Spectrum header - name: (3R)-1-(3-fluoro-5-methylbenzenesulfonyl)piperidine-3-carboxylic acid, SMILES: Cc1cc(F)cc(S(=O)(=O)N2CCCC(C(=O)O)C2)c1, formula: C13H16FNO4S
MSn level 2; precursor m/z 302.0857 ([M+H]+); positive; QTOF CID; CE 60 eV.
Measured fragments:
82.066|2 83.030|35 89.039|5 109.045|100.
